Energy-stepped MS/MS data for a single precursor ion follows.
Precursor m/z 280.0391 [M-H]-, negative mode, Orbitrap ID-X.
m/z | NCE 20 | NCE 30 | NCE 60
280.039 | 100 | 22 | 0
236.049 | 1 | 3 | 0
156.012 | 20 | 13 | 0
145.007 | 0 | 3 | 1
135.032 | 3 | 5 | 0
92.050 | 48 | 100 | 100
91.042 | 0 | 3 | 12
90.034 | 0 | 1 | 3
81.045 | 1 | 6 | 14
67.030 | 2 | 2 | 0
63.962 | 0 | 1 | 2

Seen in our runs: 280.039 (C11H10N3O4S-) tops the low-energy scan, 92.050 (C6H6N-) tops the high-energy scan.
Annotated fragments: 156.012 C6H6NO2S-; 92.050 C6H6N-; 91.042 C6H5N-; 81.045 C4H5N2-
What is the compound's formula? C11H11N3O4S
Deduced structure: Cn1ccc(S(=O)(=O)Nc2cccc(C(=O)O)c2)n1
